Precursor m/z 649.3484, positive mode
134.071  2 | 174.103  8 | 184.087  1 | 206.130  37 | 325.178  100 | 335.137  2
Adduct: [2M+H]+
Formula: C17H20N6O
Groups: methoxy; nitrile; pyridine; pyrrolidine; pyrimidine
Smiles: COC1CC(CNc2ccc(C#N)nc2)N(c2cc(C)ncn2)C1
Instrument: Bruker timsTOF Pro 2
Collision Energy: stepped 20/40/60 eV
Ccs: 240.9
